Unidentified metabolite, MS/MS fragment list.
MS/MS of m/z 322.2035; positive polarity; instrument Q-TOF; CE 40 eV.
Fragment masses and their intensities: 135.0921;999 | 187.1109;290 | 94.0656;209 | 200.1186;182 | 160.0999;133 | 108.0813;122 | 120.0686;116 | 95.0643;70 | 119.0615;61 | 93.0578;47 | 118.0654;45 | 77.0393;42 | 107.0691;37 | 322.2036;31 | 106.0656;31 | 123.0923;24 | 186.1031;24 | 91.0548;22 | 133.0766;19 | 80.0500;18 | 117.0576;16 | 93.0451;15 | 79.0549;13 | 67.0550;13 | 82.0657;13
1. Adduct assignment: [M+H]+
2. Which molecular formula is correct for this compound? C19H23N5
3. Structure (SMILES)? Cc1nc(-c2cccc(NCc3cn(C)nc3C3CC3)c2)[nH]c1C
